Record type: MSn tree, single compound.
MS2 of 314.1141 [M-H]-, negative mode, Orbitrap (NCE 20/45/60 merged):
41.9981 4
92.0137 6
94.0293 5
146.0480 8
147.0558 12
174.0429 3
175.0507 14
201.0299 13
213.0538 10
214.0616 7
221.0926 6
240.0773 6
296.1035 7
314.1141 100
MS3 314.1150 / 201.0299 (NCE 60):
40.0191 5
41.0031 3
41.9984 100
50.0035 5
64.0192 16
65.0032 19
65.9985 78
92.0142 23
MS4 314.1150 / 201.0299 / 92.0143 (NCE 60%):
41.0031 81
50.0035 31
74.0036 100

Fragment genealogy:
C16H16N3O4-, minus C6H11NO gives C10H5N2O3-, minus C5H3NO2 gives C5H2NO-
Q: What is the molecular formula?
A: C16H17N3O4
Q: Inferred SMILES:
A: Cc1nc(-c2ccco2)[nH]c(=O)c1C(=O)N1CCC2CC2(O)C1
